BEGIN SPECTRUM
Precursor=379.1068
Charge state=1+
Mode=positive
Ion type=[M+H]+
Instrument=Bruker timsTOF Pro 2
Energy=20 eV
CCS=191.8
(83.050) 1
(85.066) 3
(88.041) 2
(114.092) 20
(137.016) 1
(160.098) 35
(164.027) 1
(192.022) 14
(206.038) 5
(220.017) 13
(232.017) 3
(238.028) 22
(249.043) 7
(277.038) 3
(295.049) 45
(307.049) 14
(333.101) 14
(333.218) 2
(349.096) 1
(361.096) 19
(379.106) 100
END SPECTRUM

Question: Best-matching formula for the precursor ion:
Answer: C18H20ClN2O5+
Question: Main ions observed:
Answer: 361.096 C18H18ClN2O4+; 333.101 C17H18ClN2O3+; 307.049 C14H12ClN2O4+; 295.049 C13H12ClN2O4+; 220.017 C11H7ClNO2+; 192.022 C10H7ClNO+; 160.098 C7H14NO3+; 114.092 C6H12NO+
Question: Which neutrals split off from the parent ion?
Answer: H2O (water) to 361.096, CH2O2 (formic acid (or H2O + CO)) to 333.101
Question: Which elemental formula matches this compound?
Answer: C18H19ClN2O5
Question: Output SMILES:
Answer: O=C(O)CN(C(=O)Cc1coc(-c2ccc(Cl)cc2)n1)C1CCOCC1
